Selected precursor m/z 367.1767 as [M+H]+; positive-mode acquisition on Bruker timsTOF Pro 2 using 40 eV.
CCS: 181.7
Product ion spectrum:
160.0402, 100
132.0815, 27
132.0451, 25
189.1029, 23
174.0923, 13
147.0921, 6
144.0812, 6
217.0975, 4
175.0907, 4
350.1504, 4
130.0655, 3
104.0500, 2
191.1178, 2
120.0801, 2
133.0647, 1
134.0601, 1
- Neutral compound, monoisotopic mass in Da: 366.1692
- Product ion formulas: 189.1029 C11H13N2O+; 174.0923 C11H12NO+; 160.0402 C9H6NO2+; 132.0815 C9H10N+; 132.0451 C8H6NO+
- Elemental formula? C20H22N4O3
- Functional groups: amide; urea; benzene ring
- Which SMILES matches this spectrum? CC(=O)Nc1cccc2c1CCN(C(=O)Nc1ccc(C)c(C(N)=O)c1)C2
